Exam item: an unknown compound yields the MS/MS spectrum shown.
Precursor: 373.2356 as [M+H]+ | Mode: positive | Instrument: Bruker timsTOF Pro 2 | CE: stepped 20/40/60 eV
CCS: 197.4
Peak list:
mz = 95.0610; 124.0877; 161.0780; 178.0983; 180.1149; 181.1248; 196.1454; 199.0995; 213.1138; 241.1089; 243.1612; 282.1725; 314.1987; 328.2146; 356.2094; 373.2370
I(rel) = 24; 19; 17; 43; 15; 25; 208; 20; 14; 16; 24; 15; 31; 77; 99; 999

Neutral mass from [M+H]+: 373.2356 - 1.0073 = 372.2283 Da.
Of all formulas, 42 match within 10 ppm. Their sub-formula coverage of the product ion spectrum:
C17H33N4O3P -1.9 ppm, 86%
C19H28N6O2 +2.6 ppm, 100%
C18H32N2O6 +6.1 ppm, 97%
Chosen: C19H28N6O2. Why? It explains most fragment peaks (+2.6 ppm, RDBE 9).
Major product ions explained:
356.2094 C19H26N5O2+, loss of ammonia (H3N)
328.2146 C18H26N5O+, loss of formamide (or NH3 + CO) (CH3NO)
314.1987 C17H24N5O+, loss of C2H5NO
196.1454 C10H18N3O+, loss of C9H11N3O
178.0983 C9H12N3O+, loss of C10H17N3O
Assign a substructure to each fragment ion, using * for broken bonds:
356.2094 *C(=O)CCC(Nc1cc(COC)nc(C(C)(C)C)n1)C(*)c1cnn(C)c1
328.2146 *CCC(Nc1cc(COC)nc(C(C)(C)C)n1)C(*)c1cnn(C)c1
314.1987 *CC(Nc1cc(COC)nc(C(C)(C)C)n1)C(*)c1cnn(C)c1
196.1454 *Nc1cc(COC)nc(C(C)(C)C)n1
Output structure COCc1cc(NC2CCC(=O)NC2c2cnn(C)c2)nc(C(C)(C)C)n1, formula C19H28N6O2.
